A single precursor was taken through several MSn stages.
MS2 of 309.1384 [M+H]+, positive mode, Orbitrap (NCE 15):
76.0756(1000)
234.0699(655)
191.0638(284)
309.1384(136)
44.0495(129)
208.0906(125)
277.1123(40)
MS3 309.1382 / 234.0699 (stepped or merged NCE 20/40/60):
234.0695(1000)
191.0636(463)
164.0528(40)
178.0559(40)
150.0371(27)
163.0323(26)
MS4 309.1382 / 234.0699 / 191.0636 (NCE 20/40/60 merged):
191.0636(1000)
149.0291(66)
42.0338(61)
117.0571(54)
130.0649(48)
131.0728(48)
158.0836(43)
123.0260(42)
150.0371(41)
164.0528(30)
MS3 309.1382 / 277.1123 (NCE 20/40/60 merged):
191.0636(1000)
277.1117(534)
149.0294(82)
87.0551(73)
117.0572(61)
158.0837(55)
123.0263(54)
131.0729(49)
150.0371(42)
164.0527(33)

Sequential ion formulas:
C14H21N4O2S+, minus C3H9NO gives C11H12N3OS+, minus CHNO gives C10H11N2S+
C14H21N4O2S+, minus CH4O gives C13H17N4OS+
- Neutral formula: C14H20N4O2S
- Candidate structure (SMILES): COCCNC(=O)NCCc1ccc(-c2cnn(C)c2)s1
- Name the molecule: 3-(2-methoxyethyl)-1-{2-[5-(1-methyl-1H-pyrazol-4-yl)thiophen-2-yl]ethyl}urea
